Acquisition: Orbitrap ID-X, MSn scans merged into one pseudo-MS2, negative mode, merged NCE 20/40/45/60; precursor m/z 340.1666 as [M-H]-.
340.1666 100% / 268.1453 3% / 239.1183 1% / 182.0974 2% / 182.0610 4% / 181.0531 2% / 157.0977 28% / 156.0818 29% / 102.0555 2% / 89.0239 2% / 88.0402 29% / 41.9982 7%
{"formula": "C19H23N3O3", "fragments": "157.0977 C7H13N2O2-; 156.0818 C11H10N-; 88.0402 C3H6NO2-", "diagnostic_ions": "41.9982 = cyanate", "smiles": "C1CN(C(=O)COC)CCN1C(=O)c1c[nH]cc1Cc1ccccc1"}
